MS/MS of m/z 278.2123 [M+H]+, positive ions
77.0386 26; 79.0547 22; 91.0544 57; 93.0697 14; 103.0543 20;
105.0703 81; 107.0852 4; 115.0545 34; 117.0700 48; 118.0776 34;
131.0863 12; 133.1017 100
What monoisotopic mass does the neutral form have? 277.2042. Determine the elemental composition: C17H27NO2. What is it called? [4-({[(2,4,6-trimethylphenyl)methyl]amino}methyl)oxan-4-yl]methanol. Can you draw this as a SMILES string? Cc1cc(C)c(CNCC2(CO)CCOCC2)c(C)c1. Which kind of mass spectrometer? Bruker timsTOF Pro 2. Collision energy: 60 eV. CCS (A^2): 170.0.
